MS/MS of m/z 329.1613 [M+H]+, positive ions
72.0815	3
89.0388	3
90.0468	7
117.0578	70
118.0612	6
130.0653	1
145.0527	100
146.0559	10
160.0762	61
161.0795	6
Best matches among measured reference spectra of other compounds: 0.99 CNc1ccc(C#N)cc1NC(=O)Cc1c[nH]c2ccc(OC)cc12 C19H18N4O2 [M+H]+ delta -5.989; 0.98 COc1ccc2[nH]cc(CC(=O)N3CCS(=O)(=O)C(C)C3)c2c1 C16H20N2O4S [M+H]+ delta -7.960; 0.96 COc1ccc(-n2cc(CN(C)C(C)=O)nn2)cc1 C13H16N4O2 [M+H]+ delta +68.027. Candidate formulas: C17H20N4O3 (+1.5 ppm), C14H27ClF2N2S (-3.4 ppm), C10H25FN6OS2 (+7.6 ppm), C10H25N4O6P (+8.7 ppm); 44 CHNOPSFCl formulas within 10 ppm. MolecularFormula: C17H20N4O3. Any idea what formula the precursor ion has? C17H21N4O3+. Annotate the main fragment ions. 160.0762 C10H10NO+, 117.0578 C8H7N+. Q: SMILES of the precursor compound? COc1ccc2[nH]cc(CC(=O)NC(c3ncon3)C(C)C)c2c1. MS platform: Bruker timsTOF Pro 2. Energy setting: 60 eV. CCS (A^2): 174.7.
